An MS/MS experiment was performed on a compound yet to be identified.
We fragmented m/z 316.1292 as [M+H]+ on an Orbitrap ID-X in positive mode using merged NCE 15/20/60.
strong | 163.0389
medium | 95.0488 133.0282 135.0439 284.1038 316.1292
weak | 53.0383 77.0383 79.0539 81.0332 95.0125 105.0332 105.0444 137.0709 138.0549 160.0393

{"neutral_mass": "315.1219", "precursor_ion": "C16H18N3O4+", "fragments": "284.1038 C15H14N3O3+; 163.0389 C9H7O3+; 135.0439 C8H7O2+; 133.0282 C8H5O2+; 95.0488 C6H7O+", "neutral_losses": "CH4O (methanol) to 284.1038", "formula": "C16H17N3O4", "rdbe": "10", "groups": "ester; amide; methoxy; benzene ring; pyrrolidine", "smiles": "COC(=O)c1ccccc1C(=O)N1CCCC1c1nc(C)no1"}
